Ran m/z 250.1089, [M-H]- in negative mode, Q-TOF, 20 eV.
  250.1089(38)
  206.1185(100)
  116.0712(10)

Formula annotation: C13H17NO4. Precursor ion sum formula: C13H16NO4-. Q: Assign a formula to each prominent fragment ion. 206.1185 C12H16NO2-, 116.0712 C5H10NO2-. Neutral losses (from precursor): CO2 (carbon dioxide) to 206.1185. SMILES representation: COC(C)(C)C(=O)NCc1ccc(C(=O)O)cc1.
